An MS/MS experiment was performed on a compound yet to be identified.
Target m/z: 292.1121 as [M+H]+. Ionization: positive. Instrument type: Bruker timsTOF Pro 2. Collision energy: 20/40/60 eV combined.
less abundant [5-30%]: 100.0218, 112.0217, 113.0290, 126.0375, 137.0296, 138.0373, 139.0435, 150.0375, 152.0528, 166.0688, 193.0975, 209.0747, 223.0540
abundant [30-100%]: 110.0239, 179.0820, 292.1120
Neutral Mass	291.1041
Precursor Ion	C14H18N3O2S+
Fragments	179.0820 C9H11N2O2+, 166.0688 C9H12NS+, 139.0435 C7H9NS+, 138.0373 C7H8NS+, 137.0296 C7H7NS+, 112.0217 C5H6NS+, 110.0239 C5H4NO2+, 100.0218 C4H6NS+
Formula	C14H17N3O2S
Rdbe	8
Groups	amide; piperidine; thiazole
Smiles	Cc1csc(C2CCCCN2C(=O)c2cc(C)on2)n1
